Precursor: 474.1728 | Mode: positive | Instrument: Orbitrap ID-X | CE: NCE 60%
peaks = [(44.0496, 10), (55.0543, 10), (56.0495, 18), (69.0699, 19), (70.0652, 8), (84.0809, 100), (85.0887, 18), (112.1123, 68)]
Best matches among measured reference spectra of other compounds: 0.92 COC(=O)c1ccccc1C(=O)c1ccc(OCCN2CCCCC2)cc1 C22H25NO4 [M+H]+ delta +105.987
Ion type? [M+H]+
Anyone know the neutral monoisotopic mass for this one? 473.1661
Deduce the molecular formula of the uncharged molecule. C28H27NO4S
Can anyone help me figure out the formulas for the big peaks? 112.1123 C7H14N+, 85.0887 C5H11N+, 84.0809 C5H10N+, 70.0652 C4H8N+, 69.0699 C5H9+, 56.0495 C3H6N+, 55.0543 C4H7+, 44.0496 C2H6N+
double_bond_equivalents: 16
Groups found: ketone; phenol; tertiary amine; benzene ring; piperidine; thiophene
Common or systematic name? raloxifene
Q: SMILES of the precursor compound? O=C(c1ccc(OCCN2CCCCC2)cc1)c1c(-c2ccc(O)cc2)sc2cc(O)ccc12
